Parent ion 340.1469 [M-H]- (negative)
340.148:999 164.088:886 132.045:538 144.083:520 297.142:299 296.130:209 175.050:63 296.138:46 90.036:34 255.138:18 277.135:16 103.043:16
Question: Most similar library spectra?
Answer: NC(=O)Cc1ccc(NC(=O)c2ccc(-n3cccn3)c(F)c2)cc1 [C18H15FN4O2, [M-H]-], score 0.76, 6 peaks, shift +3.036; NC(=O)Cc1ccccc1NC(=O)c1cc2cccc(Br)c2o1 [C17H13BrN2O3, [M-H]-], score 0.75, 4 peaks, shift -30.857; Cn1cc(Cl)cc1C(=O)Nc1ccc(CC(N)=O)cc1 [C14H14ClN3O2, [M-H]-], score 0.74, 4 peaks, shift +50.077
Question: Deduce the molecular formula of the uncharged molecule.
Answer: C19H20FN3O2
Question: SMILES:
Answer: NC(=O)Cc1ccc(NC(=O)c2ccc(N3CCCC3)c(F)c2)cc1
Question: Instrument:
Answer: Bruker timsTOF Pro 2
Question: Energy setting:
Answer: 40 eV
Question: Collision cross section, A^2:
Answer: 194.0
